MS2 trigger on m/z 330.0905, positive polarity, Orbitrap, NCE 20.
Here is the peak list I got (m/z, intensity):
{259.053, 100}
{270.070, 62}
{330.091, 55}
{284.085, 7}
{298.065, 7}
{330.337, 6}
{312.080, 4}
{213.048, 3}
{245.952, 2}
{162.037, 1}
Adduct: [M+H]+
Formula: C16H15N3O3S
Smiles: c1cccc2c1cc(-c1nc(C(=O)NCC(=O)OC)cs1)n2C
